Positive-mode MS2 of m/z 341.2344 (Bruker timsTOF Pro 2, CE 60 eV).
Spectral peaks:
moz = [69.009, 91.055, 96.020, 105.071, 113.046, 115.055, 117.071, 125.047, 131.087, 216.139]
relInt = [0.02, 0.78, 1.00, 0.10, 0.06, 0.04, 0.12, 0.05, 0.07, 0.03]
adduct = [M+H]+
formula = C20H28N4O
name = 1-(1-tert-butyl-1H-1,2,4-triazole-3-carbonyl)-4,4-dimethyl-3-phenylpiperidine
smiles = CC1(C)CCN(C(=O)c2ncn(C(C)(C)C)n2)CC1c1ccccc1
